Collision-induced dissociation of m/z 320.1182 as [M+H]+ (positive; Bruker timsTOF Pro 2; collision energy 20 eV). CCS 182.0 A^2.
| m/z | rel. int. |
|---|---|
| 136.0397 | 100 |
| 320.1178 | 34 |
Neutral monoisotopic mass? 319.1103. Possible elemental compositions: C14H17N5O2S (+2.0 ppm), C11H15F6N3O (-3.2 ppm), C13H19ClFN3O3 (+3.2 ppm), C11H16ClF2N7 (-4.6 ppm), C7H17F3N7O2P (-7.6 ppm); 53 CHNOPSFCl formulas within 10 ppm. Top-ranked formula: C14H17N5O2S. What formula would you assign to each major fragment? 136.0397 C7H6NO2+. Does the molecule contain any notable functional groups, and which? amide, pyridine, piperazine. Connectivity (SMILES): Cc1nsc(N2CCN(C(=O)c3ccc(=O)n(C)c3)CC2)n1.
